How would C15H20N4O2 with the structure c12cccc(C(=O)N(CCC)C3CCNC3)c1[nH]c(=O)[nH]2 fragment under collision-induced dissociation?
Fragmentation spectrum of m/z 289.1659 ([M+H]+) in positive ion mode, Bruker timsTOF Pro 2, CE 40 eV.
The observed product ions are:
30-100%:
161.0351
5-30%:
101.1083, 105.0454, 129.1395, 133.0404
0-5%:
70.0662
